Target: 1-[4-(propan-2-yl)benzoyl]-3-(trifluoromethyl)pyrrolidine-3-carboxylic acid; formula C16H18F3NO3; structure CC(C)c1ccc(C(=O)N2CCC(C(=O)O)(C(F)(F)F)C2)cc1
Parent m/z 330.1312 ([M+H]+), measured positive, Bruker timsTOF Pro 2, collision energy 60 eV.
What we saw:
Strong (over 30%)	91.056 147.081
Medium (5 to 30%)	77.040 79.055 103.055 104.063 115.055 117.071 119.086 132.057
Weak (up to 5%)	78.048
CCS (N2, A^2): 174.6
